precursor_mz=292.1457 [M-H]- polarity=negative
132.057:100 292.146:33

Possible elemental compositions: C18H19N3O (+0.6 ppm), C10H20F5N3O (+1.1 ppm), C13H19F4N3 (+5.0 ppm), C14H25ClFNO2 (-9.6 ppm); 16 CHNOPSFCl formulas within 10 ppm. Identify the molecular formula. C18H19N3O. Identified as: N-(1H-1,3-benzodiazol-2-yl)-3-(2,4-dimethylphenyl)propanamide. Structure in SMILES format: Cc1ccc(CCC(=O)Nc2nc3ccccc3[nH]2)c(C)c1. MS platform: Bruker timsTOF Pro 2. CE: stepped 20/40/60 eV. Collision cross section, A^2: 173.8.
